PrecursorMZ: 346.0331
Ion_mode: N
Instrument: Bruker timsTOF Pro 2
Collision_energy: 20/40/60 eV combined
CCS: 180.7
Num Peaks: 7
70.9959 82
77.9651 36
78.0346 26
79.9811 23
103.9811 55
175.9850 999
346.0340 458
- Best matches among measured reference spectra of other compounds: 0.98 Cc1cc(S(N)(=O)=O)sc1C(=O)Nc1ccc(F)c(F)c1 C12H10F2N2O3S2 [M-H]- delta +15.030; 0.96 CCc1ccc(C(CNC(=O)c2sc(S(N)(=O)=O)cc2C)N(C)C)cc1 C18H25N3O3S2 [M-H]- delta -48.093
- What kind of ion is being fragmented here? [M-H]-
- Suggest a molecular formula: C15H13N3O3S2
- Main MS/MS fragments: 175.9850 C5H6NO2S2-; 77.9651 NO2S-
- What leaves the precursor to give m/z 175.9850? C10H6N2O
- Structural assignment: Cc1cc(S(N)(=O)=O)sc1C(=O)Nc1ccc2ncccc2c1
